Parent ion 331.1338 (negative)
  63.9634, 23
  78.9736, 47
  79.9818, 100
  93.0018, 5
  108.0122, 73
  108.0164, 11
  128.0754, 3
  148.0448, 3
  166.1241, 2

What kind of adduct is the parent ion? [M-H]-. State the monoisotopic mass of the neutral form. 332.1406. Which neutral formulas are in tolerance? C13H22FN4O3P (-0.8 ppm), C14H24N2O5S (+1.5 ppm), C17H23F3OS (-3.3 ppm), C18H16N6O (+7.6 ppm); 56 CHNOPSFCl formulas within 10 ppm. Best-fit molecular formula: C14H24N2O5S. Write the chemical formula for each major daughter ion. 108.0122 C2H6NO2S-, 79.9818 H2NO2S-, 78.9736 HNO2S-. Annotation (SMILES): CCS(=O)(=O)N1CCC(C(=O)N2CCCC(C(=O)O)C2)CC1. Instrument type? Bruker timsTOF Pro 2. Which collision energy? 60 eV. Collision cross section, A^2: 179.9.
